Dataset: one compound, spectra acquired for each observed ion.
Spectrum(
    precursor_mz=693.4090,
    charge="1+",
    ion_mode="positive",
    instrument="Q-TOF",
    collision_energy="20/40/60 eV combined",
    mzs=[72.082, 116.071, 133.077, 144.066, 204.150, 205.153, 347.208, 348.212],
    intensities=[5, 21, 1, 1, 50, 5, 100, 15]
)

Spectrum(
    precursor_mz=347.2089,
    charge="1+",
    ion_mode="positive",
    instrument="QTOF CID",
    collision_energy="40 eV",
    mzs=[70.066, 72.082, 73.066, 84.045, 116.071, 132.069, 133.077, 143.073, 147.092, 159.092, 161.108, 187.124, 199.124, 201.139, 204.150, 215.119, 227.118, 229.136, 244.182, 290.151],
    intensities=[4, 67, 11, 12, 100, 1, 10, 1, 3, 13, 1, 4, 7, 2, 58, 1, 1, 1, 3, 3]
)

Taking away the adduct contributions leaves 346.2009 from 693.4090 as [2M+H]+, 346.2016 from 347.2089 as [M+H]+.
{"formula": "C18H26N4O3", "fragments": "from the [M+H]+ precursor, 204.150 C12H18N3+; 159.092 C10H11N2+; 116.071 C5H10NO2+; 84.045 C4H6NO+; 72.082 C4H10N+", "smiles": "COC(=O)NC(C)(C)C(=O)Nc1ccc2c(ccn2CCN(C)C)c1"}
